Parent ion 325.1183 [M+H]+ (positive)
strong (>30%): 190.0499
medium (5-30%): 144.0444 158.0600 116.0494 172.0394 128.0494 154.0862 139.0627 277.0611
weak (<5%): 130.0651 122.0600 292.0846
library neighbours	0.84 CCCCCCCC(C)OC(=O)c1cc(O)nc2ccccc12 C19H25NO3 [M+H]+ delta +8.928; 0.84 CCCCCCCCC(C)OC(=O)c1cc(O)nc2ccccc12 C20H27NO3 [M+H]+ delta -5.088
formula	C18H16N2O4
precursor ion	C18H17N2O4+
fragments	172.0394 C10H6NO2+, 154.0862 C8H12NO2+, 144.0444 C9H6NO+, 128.0494 C9H6N+, 116.0494 C8H6N+
smiles	COc1ccc(NC(=O)c2c[nH]c3ccccc3c2=O)c(OC)c1
instrument	Orbitrap ID-X
collision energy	NCE 60
